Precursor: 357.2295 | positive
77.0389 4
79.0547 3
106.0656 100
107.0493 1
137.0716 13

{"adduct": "[M+H]+", "formula": "C20H28N4O2", "smiles": "CC(=O)Nc1ccc(CNC(=O)c2cc(C(C)C)n(C(C)(C)C)n2)cc1", "instrument": "Bruker timsTOF Pro 2", "collision_energy": "60 eV", "ccs": "201.8"}
